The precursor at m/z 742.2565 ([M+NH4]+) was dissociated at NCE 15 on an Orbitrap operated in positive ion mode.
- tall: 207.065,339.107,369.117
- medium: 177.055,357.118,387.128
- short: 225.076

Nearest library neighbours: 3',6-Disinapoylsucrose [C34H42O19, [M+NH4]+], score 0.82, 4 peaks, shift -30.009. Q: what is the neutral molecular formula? C33H40O18. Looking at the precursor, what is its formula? C33H44NO18+. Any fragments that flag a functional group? 177.055 = feruloyl acylium. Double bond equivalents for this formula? 14. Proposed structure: COc1cc(C=CC(=O)OC2C(OC(=O)C=Cc3cc(OC)c(O)c(OC)c3)OC(COC3OC(CO)C(O)C(O)C3O)C(O)C2O)ccc1O. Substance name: 1-Sinapoyl-2-feruloylgentiobiose.
